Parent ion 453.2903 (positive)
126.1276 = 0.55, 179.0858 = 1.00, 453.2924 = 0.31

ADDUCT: [M+H]+
FORMULA: C31H36N2O
FRAGMENTS: 179.0858 C14H11+; 126.1276 C8H16N+
RDBE: 15
SMILES: Cc1cc(C)c(NC(=O)N(Cc2ccc3c(c2)Cc2ccccc2-3)C2CCCCCC2)c(C)c1
INSTRUMENT: Orbitrap ID-X
COLLISION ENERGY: NCE 20
